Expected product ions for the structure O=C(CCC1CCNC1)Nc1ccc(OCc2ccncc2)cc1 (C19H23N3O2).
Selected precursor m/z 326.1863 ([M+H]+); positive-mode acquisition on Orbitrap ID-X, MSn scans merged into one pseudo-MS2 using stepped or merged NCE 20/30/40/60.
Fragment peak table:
peak_mz	67.042	82.065	93.057	94.065	109.052	126.091	201.102	326.186
Height	110	1000	688	143	91	887	295	528
